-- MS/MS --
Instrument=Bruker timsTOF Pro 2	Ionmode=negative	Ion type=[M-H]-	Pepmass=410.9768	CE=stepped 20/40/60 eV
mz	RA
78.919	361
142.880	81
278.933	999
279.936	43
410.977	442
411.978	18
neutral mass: 411.9841
formula: C14H13BrN4O4S
fragments: 278.933 C8H8BrO4S-, 78.919 Br-
diagnostic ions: 78.919 = bromide
rdbe: 10
groups: methoxy; aniline nitrogen; sulfonamide; benzene ring; aryl bromide
smiles: COc1cc(Br)c(S(=O)(=O)Nc2ccc3[nH]nnc3c2)cc1OC
